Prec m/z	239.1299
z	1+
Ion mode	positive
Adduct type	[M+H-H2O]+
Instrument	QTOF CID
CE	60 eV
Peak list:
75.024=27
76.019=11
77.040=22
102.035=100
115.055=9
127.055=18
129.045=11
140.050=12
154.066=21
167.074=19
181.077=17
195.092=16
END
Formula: C14H16N4O
Precursor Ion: C14H15N4+
Fragments: 195.092 C13H11N2+; 129.045 C8H5N2+; 102.035 C7H4N+; 77.040 C6H5+; 75.024 C6H3+
Diagnostic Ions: 77.040 = phenyl
Groups: alcohol; nitrile; benzene ring
Smiles: CCC(C)(O)Cc1cn(-c2ccccc2C#N)nn1
Name: 2-[4-(2-hydroxy-2-methylbutyl)-1H-1,2,3-triazol-1-yl]benzonitrile
